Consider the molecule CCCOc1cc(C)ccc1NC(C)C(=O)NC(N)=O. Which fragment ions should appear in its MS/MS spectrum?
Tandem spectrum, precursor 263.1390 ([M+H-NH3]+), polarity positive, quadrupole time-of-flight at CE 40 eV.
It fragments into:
MZ	RA %
77.0389	4
78.0468	6
79.0545	4
91.0541	2
94.0653	12
105.0699	5
106.0419	4
106.0655	12
107.0496	11
109.0652	2
117.0583	2
121.0649	2
122.0605	42
123.0684	100
134.0607	18
150.0919	36
163.0997	2
165.1160	5
192.1388	3
CCS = 161.4
